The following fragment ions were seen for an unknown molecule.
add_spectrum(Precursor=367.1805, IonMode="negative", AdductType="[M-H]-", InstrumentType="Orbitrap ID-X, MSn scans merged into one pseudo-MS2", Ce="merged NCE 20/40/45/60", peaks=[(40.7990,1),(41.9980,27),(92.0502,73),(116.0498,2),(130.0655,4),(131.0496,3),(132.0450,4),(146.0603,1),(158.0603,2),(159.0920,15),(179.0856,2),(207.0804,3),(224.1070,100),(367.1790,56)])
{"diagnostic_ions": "41.9980 = cyanate", "formula": "C25H24N2O", "smiles": "O=C(CC(c1ccccc1)c1ccccc1)NCCc1c[nH]c2ccccc12"}
